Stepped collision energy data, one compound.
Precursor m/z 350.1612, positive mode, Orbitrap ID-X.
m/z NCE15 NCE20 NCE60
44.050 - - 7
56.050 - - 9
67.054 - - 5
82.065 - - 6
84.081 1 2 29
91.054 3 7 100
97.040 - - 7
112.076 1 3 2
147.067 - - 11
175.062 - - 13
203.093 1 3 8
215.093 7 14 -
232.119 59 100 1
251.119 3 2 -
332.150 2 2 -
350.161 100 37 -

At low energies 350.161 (C19H20N5O2+) dominates the spectrum; 91.054 (C7H7+) does so at high energies.
1. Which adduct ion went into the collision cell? [M+H]+
2. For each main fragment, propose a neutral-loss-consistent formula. 232.119 C11H14N5O+; 215.093 C11H11N4O+; 175.062 C8H7N4O+; 147.067 C7H7N4+; 91.054 C7H7+; 84.081 C5H10N+
3. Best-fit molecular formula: C19H19N5O2
4. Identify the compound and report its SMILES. O=C(Cc1ccccc1)N1CCCC(c2nc(-c3cnccn3)no2)C1
